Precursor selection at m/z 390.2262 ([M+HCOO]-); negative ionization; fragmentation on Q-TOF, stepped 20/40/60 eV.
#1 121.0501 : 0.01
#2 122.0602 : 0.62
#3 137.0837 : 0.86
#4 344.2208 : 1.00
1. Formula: C17H27N7O
2. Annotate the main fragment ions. 344.2208 C17H26N7O-; 137.0837 C6H9N4-
3. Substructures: urea; pyrazole; pyrimidine
4. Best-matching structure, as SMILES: Cc1nn(C(C)(C)C)cc1C(C)NC(=O)Nc1cnc(N(C)C)nc1
